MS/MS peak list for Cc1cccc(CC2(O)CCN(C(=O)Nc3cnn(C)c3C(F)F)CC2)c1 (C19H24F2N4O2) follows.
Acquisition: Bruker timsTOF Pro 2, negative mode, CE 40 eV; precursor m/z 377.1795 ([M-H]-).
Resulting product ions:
124.051  100;
126.047  98;
105.071  94;
201.059  58;
149.046  49;
252.104  38;
122.035  36;
150.054  30;
146.054  28;
95.026  24;
96.057  24;
107.038  20
Collision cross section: 196.7
